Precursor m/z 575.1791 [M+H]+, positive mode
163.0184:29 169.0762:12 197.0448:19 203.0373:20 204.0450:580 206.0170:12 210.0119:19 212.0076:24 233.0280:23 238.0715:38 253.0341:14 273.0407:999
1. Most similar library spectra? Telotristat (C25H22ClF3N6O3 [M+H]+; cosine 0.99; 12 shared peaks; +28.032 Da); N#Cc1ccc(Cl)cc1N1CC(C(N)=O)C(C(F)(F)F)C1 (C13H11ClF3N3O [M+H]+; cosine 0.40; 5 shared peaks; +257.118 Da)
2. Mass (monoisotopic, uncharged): 574.1707
3. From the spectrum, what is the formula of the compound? C27H26ClF3N6O3
4. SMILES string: CCOC(=O)C(N)Cc1ccc(-c2cc(OC(c3ccc(Cl)cc3-n3ccc(C)n3)C(F)(F)F)nc(N)n2)cc1
5. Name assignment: Telotristat ethyl
6. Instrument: Orbitrap ID-X
7. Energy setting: merged NCE 20/30/60
